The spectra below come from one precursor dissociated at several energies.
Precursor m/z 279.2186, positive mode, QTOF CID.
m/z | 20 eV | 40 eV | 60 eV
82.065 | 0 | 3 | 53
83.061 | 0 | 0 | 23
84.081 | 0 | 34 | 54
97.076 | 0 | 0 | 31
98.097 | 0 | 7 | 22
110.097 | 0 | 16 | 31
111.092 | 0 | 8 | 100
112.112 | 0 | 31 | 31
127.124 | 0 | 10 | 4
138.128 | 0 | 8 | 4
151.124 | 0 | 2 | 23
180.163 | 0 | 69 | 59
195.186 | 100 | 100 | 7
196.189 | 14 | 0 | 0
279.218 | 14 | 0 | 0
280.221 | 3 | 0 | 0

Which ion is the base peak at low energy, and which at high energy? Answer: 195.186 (C12H23N2+) and 111.092 (C6H11N2+), respectively.
How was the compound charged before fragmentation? [M+H]+. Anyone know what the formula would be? C15H26N4O. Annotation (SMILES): C1CCC(N2CCN(C(C)c3nnc(C)o3)CC2C)C1.
